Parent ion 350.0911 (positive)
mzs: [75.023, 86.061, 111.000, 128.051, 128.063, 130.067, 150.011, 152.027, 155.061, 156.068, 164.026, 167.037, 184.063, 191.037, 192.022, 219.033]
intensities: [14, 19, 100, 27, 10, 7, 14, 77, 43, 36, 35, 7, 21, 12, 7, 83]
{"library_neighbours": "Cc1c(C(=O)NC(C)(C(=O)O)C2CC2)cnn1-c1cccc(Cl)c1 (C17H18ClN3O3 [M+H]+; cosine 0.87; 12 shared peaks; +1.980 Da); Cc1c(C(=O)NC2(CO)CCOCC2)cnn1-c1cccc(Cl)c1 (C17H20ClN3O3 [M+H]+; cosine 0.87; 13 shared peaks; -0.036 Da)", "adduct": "[M+H]+", "neutral_mass": "349.0829", "candidate_formulas": "C16H16ClN3O4 (+2.5 ppm), C13H16FNO9 (+8.3 ppm), C13H18Cl2FN5O (-9.8 ppm); 100 CHNOPSFCl formulas within 10 ppm", "formula": "C16H16ClN3O4", "fragments": "219.033 C11H8ClN2O+, 156.068 C10H8N2+, 155.061 C10H7N2+, 111.000 C6H4Cl+, 86.061 C4H8NO+", "smiles": "Cc1c(C(=O)N2CCOCC2C(=O)O)cnn1-c1cccc(Cl)c1", "instrument": "Bruker timsTOF Pro 2", "collision_energy": "60 eV"}
